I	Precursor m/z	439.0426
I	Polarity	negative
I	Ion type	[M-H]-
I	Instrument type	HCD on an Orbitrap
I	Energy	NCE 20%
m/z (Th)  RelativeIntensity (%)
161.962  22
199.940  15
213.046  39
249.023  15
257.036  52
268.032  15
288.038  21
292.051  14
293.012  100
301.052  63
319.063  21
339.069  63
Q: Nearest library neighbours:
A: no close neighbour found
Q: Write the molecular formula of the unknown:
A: C18H12ClF3N4O4
Q: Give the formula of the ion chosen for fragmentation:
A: C18H11ClF3N4O4-
Q: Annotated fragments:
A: 339.069 C17H9F2N4O2-
Q: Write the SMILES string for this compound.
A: Nc1nc(-n2cc(C(=O)O)c(=O)c3cc(F)c(N4CC(O)C4)c(Cl)c32)c(F)cc1F
Q: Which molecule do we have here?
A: Delafloxacin
